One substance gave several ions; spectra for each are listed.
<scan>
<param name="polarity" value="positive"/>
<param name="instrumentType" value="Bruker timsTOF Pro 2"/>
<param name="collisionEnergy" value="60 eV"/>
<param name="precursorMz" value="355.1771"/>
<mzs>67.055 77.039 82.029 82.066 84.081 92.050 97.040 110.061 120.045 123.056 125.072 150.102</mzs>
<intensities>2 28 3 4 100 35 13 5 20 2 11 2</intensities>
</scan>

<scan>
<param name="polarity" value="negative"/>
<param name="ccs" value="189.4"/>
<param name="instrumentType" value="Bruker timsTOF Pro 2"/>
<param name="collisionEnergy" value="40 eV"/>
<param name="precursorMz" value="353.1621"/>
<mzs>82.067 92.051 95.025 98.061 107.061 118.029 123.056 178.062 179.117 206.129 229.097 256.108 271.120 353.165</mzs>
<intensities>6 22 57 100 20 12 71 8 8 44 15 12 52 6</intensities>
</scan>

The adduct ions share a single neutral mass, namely 354.1698 from 355.1771 as [M+H]+, 354.1694 from 353.1621 as [M-H]-.
{"formula": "C19H22N4O3", "fragments": "from the [M+H]+ precursor, 120.045 C7H6NO+; 97.040 C4H5N2O+; 92.050 C6H6N+; 84.081 C5H10N+; 77.039 C6H5+", "smiles": "N1(C(=O)C(=O)Nc2ccccc2)CCCCC1c1nnc(C2CCC2)o1"}
